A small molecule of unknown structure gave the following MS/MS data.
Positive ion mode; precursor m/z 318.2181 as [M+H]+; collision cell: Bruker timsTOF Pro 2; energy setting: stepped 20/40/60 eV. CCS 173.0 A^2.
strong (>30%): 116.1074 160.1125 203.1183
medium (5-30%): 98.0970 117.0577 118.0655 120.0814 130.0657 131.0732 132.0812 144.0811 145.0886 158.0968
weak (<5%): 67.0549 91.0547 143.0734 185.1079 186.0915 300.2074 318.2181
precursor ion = C18H28N3O2+
fragments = 203.1183 C12H15N2O+, 160.1125 C11H14N+, 144.0811 C10H10N+, 132.0812 C9H10N+, 116.1074 C6H14NO+
formula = C18H27N3O2
groups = alcohol, aniline nitrogen, urea, benzene ring
smiles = CN(CC1(CO)CC1)C(=O)NCC1CCN(C)c2ccccc21
